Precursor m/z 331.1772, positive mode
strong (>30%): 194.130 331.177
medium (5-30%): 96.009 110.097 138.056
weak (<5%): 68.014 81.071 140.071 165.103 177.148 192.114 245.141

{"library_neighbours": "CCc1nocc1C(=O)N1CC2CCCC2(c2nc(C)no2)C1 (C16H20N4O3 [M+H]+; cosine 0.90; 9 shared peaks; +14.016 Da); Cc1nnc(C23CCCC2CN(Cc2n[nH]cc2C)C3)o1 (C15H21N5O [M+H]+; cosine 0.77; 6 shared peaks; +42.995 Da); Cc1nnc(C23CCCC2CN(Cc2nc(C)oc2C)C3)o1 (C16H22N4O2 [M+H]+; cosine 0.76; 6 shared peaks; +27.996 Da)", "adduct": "[M+H]+", "formula": "C17H22N4O3", "fragments": "194.130 C10H16N3O+; 165.103 C9H13N2O+; 138.056 C7H8NO2+; 110.097 C7H12N+; 96.009 C4H2NO2+", "smiles": "Cc1noc(C23CCCC2CN(C(=O)c2conc2C(C)C)C3)n1", "instrument": "Bruker timsTOF Pro 2", "collision_energy": "20/40/60 eV combined", "ccs": "174.1"}
